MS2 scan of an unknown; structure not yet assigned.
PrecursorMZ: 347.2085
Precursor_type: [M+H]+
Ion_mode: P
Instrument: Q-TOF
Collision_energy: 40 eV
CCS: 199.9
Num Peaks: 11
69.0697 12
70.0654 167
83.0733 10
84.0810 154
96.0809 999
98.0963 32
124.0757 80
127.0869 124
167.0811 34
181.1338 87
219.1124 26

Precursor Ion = C18H27N4O3+
Diagnostic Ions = 84.0810 = tetrahydropyridinium (piperidine type)
Formula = C18H26N4O3
Rdbe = 8
Groups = amide, tertiary amine, pyridine, piperidine
Smiles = c1cc(OC2CCN(CC(=O)NCC=C)CC2)ncc1C(=O)N(C)C
